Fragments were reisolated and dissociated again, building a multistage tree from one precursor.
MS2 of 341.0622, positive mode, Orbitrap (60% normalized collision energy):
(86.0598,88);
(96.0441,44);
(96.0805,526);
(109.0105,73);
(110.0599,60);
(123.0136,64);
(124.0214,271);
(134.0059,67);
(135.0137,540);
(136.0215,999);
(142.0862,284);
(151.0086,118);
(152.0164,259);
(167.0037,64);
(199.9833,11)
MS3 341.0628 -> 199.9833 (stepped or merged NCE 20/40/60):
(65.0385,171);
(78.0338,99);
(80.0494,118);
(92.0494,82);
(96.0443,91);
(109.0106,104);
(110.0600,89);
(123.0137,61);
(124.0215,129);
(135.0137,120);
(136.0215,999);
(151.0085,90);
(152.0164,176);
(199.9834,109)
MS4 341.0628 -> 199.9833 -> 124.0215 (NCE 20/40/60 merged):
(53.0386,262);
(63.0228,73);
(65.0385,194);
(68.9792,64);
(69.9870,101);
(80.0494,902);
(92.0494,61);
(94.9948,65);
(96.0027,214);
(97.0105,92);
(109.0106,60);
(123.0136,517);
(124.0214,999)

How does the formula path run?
C14H17N2O4S2+ -(C7H11NO2)-> C7H6NO2S2+ -(CO2S)-> C6H6NS+
{"adduct": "[M+H]+", "formula": "C14H16N2O4S2", "name": "2-ethyl-1-{thieno[3,2-b]pyridine-6-sulfonyl}pyrrolidine-3-carboxylic acid", "smiles": "CCC1C(C(=O)O)CCN1S(=O)(=O)c1cnc2ccsc2c1"}
